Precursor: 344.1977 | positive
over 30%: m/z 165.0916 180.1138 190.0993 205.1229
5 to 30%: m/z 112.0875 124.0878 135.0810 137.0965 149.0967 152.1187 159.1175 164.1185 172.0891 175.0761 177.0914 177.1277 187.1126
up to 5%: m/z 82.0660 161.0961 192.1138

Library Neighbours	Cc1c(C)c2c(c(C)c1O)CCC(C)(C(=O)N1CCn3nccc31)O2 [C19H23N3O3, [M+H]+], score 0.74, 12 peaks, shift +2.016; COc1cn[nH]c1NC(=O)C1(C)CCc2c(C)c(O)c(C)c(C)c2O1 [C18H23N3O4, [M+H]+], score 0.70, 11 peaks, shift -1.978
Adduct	[M+H]+
Neutral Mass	343.1896
Candidate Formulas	C19H25N3O3 (+2.4 ppm), C9H23F2N9O3 (+3.6 ppm), C14H31FNO5P (-5.7 ppm), C15H31ClFNO4 (-6.2 ppm); 39 CHNOPSFCl formulas within 10 ppm
Formula	C19H25N3O3
Fragments	205.1229 C13H17O2+; 190.0993 C10H12N3O+; 165.0916 C10H13O2+
Smiles	Cc1c(C)c2c(c(C)c1O)CCC(C)(C(=O)N(C)c1ccn(C)n1)O2
Instrument	Bruker timsTOF Pro 2
Collision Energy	40 eV
Ccs	184.4
